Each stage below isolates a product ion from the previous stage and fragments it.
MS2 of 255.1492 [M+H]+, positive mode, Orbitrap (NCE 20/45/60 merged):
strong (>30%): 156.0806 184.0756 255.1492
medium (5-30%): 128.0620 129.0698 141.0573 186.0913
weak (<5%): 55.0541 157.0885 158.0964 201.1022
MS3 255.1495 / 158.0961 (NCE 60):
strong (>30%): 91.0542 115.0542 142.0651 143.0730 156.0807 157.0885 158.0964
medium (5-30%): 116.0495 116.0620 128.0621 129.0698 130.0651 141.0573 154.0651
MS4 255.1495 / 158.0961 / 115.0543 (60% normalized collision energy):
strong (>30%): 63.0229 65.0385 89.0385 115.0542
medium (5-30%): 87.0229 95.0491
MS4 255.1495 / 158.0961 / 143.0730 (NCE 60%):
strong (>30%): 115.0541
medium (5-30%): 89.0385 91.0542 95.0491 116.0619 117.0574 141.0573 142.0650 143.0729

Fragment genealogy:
C16H19N2O+, minus C5H7NO gives C11H12N+, minus C2H5N gives C9H7+
C16H19N2O+, minus C5H7NO gives C11H12N+, minus CH3 gives C10H9N+
{"formula": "C16H18N2O", "smiles": "c1c(C(=O)NCC2CC2)c(C)nc2ccc(C)cc12"}
